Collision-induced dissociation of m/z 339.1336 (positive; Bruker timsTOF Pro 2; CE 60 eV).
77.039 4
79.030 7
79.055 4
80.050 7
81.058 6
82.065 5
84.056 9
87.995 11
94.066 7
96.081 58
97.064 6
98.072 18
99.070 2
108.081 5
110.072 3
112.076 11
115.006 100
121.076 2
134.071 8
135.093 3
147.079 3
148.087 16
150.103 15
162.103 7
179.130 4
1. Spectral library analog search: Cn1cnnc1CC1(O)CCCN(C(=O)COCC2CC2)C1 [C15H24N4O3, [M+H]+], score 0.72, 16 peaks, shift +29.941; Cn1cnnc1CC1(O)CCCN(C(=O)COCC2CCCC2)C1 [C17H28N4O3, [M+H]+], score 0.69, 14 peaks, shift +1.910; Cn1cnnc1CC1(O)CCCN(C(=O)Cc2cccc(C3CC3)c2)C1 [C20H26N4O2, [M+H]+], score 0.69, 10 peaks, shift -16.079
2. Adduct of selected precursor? [M+H]+
3. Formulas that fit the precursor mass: C14H19ClN6O2 (+1.5 ppm), C14H27ClN2OS2 (+2.9 ppm), C12H18ClF3N6 (+8.8 ppm); 72 CHNOPSFCl formulas within 10 ppm
4. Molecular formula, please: C14H19ClN6O2
5. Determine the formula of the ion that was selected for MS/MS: C14H20ClN6O2+
6. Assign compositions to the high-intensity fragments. 115.006 C4H4ClN2+; 98.072 C4H8N3+; 96.081 C6H10N+
7. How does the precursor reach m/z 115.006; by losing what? C10H16N4O2
8. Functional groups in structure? amide; alcohol; piperidine; pyrazole; aryl chloride
9. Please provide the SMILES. Cn1cnnc1CC1(O)CCCN(C(=O)Cn2cc(Cl)cn2)C1
10. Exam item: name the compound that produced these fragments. 2-(4-chloro-1H-pyrazol-1-yl)-1-{3-hydroxy-3-[(4-methyl-4H-1,2,4-triazol-3-yl)methyl]piperidin-1-yl}ethan-1-one
